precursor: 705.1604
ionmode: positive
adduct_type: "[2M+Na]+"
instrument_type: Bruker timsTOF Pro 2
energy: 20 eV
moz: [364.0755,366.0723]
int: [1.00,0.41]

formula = C16H20ClNO3S
